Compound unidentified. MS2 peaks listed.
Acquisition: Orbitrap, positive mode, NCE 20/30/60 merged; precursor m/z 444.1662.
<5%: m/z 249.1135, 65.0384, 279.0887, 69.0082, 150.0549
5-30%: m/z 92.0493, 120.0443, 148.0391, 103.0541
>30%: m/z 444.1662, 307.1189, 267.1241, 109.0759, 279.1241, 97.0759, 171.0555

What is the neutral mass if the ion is [M+H]+? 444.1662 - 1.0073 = 443.1589 Da.
5 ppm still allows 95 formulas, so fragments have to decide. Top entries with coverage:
C20H25F3N3O3P +0.8 ppm, 100%
C19H22ClN9O2 +1.0 ppm, 100%
C24H21N5O4 -1.0 ppm, 100%
C18H22N9O3P +1.4 ppm, 100%
Tie-break: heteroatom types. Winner C24H21N5O4 (-1.0 ppm, RDBE 17); runner-up C19H22ClN9O2 needs more element kinds.
Identify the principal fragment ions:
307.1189 C17H15N4O2+, loss of C7H7NO2
279.1241 C16H15N4O+, loss of C8H7NO3
267.1241 C15H15N4O+, loss of C9H7NO3
171.0555 C10H7N2O+, loss of C14H15N3O3
120.0443 C7H6NO+, loss of C17H16N4O3
97.0759 C5H9N2+, loss of C19H13N3O4
92.0493 C6H6N+, loss of C18H16N4O4
Structure: Cc1cc(C)n(-c2nc(-c3ccccc3)cc(=O)n2CC(=O)Nc2ccc3c(c2)OCO3)n1 (C24H21N5O4).
